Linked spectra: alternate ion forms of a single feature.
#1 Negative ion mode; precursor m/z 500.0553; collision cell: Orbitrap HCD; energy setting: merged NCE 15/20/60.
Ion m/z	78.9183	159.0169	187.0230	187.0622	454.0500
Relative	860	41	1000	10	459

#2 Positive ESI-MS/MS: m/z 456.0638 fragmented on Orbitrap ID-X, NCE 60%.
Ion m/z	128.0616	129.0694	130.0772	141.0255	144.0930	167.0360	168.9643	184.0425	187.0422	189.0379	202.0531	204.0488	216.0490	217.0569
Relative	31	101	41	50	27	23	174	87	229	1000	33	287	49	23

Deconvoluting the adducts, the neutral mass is 455.0571 from 500.0553 as [M+HCOO]-; 455.0565 from 456.0638 as [M+H]+.
1. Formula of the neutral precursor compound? C18H17BrF3N5O
2. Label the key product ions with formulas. from the [M+HCOO]- precursor, 454.0500 C18H16BrF3N5O-; 187.0230 C6H2F3N4-; 78.9183 Br-
3. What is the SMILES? C1(CNc2ccc3nnc(C(F)(F)F)n3n2)(c2cccc(Br)c2)CCOCC1
